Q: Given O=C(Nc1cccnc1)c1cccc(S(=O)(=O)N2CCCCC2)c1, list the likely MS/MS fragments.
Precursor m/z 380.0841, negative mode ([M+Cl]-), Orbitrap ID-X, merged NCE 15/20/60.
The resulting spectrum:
63.9620 : 6%, 64.9698 : 6%, 108.0215 : 3%, 119.0248 : 4%, 148.0436 : 43%, 196.0643 : 15%, 344.1073 : 100%
